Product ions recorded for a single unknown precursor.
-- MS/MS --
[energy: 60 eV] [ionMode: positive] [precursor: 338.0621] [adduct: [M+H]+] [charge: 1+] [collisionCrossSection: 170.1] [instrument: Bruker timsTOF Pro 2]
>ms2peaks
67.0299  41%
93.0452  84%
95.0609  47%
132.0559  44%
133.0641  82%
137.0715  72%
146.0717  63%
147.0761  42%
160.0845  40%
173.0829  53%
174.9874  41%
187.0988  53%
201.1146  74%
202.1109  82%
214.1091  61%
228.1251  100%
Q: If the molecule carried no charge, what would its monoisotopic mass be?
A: 337.0538
Q: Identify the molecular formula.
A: C13H16BrN5O
Q: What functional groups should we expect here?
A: aniline nitrogen, morpholine, pyrazole, pyrimidine, aryl bromide
Q: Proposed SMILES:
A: Cc1nn(-c2cc(N3CCOCC3)ncn2)c(C)c1Br
Q: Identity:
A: 4-[6-(4-bromo-3,5-dimethyl-1H-pyrazol-1-yl)pyrimidin-4-yl]morpholine
